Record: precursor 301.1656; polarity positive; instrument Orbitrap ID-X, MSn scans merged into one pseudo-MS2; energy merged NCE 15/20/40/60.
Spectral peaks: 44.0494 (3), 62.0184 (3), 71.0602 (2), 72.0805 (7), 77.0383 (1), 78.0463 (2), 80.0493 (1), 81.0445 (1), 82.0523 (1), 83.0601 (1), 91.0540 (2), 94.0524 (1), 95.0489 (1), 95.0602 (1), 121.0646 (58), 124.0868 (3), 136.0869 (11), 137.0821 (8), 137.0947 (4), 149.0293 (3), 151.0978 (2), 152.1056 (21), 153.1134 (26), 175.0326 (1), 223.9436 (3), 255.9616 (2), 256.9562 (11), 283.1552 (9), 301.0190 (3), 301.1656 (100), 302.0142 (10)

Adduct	[M+H]+
Formula	C16H20N4O2
Precursor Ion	C16H21N4O2+
Fragments	153.1134 C7H13N4+; 152.1056 C7H12N4+; 121.0646 C8H9O+
Smiles	COc1ccc(CC(=O)NCc2ccnc(N(C)C)n2)cc1
